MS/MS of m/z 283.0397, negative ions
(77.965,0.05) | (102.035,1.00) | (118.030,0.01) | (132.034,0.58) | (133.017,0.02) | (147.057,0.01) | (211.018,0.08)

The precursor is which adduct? [M-H]-
What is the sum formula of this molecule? C11H12N2O5S
In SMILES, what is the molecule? COc1cc(C#N)ccc1S(=O)(=O)NC(C)C(=O)O
What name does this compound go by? (2S)-2-(4-cyano-2-methoxybenzenesulfonamido)propanoic acid
Which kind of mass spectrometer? Bruker timsTOF Pro 2
Which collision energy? 40 eV
Collision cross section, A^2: 158.5
